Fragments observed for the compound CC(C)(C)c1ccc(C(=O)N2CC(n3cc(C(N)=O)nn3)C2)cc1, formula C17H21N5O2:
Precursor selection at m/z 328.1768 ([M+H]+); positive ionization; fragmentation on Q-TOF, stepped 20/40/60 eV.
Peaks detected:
91.055 (4), 105.070 (6), 117.071 (2, C9H9+), 118.078 (8, C9H10+), 133.102 (3, C10H13+), 146.073 (9), 161.097 (100, C11H13O+), 328.178 (2, C17H22N5O2+)
